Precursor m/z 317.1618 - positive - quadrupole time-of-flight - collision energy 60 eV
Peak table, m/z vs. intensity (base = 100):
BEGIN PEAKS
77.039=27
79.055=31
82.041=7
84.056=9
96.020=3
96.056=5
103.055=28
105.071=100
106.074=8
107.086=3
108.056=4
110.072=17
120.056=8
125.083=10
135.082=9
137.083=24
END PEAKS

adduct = [M+H]+
formula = C16H20N4O3
smiles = c1n[nH]c(C2OCCC2NC(=O)Cc2cc(C)ccc2OC)n1
name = 2-(2-methoxy-5-methylphenyl)-N-[(2R,3S)-2-(1H-1,2,4-triazol-5-yl)oxolan-3-yl]acetamide
